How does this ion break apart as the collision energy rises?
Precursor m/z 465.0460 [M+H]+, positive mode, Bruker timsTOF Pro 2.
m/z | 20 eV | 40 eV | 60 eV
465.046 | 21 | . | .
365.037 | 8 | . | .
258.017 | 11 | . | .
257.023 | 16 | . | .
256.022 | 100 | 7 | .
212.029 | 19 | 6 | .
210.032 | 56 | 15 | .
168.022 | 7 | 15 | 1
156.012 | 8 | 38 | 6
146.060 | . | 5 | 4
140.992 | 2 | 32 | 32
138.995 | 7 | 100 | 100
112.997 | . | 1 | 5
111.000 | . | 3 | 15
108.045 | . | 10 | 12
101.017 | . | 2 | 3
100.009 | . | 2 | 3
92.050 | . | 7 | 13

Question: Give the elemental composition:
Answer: C19H17ClN4O4S2
Question: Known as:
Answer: 3-[(4-chlorophenyl)formamido]-N-{4-[(1,3-thiazol-2-yl)sulfamoyl]phenyl}propanamide
Question: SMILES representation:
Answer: O=C(CCNC(=O)c1ccc(Cl)cc1)Nc1ccc(S(=O)(=O)Nc2nccs2)cc1
